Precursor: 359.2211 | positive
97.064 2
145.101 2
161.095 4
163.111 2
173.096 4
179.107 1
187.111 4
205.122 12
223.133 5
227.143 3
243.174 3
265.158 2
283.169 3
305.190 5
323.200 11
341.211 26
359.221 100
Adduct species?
[M+H]+
Candidate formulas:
C22H30O4 (-1.6 ppm), C17H30F4O3 (+2.0 ppm), C17H33F3O2S (-4.2 ppm); 18 CHNOPSFCl formulas within 5 ppm
Formula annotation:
C22H30O4
Report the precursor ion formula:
C22H31O4+
Fragment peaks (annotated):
341.211 C22H29O3+; 323.200 C22H27O2+; 305.190 C22H25O+; 223.133 C13H19O3+; 205.122 C13H17O2+
What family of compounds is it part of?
Lipids and lipid-like molecules > Steroids and steroid derivatives > Androstane steroids
What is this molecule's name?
Canrenoic acid
Putative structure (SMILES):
C12(C)CCC3C(C=CC4=CC(=O)CCC43C)C1CCC2(O)CCC(=O)O
Which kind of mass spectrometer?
Orbitrap ID-X
Which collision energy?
20% (normalized)
